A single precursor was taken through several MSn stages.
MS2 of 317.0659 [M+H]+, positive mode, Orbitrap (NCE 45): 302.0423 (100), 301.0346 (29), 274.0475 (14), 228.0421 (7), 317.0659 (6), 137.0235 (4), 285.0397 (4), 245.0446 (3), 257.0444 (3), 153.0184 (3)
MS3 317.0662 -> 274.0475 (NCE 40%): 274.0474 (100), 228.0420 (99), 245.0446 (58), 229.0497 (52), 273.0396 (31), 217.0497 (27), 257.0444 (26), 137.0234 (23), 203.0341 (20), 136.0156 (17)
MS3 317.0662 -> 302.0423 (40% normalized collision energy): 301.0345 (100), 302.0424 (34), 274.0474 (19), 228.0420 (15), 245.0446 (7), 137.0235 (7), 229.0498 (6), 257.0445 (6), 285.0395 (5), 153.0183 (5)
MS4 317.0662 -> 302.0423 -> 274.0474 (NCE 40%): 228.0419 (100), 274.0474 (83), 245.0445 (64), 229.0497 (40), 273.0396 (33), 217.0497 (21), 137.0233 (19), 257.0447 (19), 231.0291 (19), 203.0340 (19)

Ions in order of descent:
C16H13O7+ -(C2H3O)-> C14H10O6+
C16H13O7+ -(CH3)-> C15H10O7+ -(CO)-> C14H10O6+
Identify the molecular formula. C16H12O7
Chemical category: O-methylated flavonoids
Natural-product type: Shikimates and Phenylpropanoids > Flavonoids
Compound: 3-O-Methylquercetin
Can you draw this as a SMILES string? COc1c(-c2ccc(O)c(O)c2)oc2cc(O)cc(O)c2c1=O
